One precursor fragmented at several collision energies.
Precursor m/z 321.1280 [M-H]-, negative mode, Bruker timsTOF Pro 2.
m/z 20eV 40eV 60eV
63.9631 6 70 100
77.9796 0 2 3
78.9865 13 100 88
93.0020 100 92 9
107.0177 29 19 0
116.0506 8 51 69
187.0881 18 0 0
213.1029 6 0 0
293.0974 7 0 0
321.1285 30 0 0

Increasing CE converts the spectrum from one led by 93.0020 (C2H5O2S-) to one led by 63.9631 (O2S-).
Q: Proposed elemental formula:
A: C16H22N2O3S
Q: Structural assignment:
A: c12ccccc1ccn2CCC(=O)NC(C)CS(=O)(=O)CC
